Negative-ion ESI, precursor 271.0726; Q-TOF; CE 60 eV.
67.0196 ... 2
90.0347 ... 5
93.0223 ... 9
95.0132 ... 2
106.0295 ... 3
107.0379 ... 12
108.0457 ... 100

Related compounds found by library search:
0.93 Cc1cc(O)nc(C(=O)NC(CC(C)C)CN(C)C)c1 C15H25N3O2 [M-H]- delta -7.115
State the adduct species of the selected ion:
[M-H]-
Molecular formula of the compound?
C14H12N2O4
Top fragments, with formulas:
108.0457 C6H6NO-, 107.0379 C6H5NO-, 93.0223 C5H3NO-, 90.0347 C6H4N-
Total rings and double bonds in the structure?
10
Translate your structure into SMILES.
Cc1cc(=O)[nH]cc1C(=O)Nc1ccc2c(c1)OCO2
